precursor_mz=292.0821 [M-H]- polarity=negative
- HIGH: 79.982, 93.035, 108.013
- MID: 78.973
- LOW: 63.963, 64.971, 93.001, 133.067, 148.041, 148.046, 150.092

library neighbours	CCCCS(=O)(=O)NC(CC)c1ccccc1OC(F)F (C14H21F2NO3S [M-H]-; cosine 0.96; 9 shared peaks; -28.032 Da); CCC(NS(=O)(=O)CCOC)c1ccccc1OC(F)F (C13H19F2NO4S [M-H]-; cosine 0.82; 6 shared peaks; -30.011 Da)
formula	C12H17F2NO3S
fragments	108.013 C2H6NO2S-, 93.035 C6H5O-, 79.982 H2NO2S-
smiles	CCC(NS(=O)(=O)CC)c1ccccc1OC(F)F
name	N-{1-[2-(difluoromethoxy)phenyl]propyl}ethane-1-sulfonamide
instrument	Bruker timsTOF Pro 2
collision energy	40 eV
ccs	158.0
